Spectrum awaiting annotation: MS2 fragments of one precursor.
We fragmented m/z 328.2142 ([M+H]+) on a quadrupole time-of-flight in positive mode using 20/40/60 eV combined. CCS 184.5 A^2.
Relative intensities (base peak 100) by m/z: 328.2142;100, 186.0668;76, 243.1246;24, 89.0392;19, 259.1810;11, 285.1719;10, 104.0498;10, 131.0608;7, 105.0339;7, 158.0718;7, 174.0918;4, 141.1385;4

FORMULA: C18H25N5O
SMILES: CCCN1CCCN(C(=O)c2ccc(Cn3cncn3)cc2)CC1
NAME: 1-propyl-4-{4-[(1H-1,2,4-triazol-1-yl)methyl]benzoyl}-1,4-diazepane
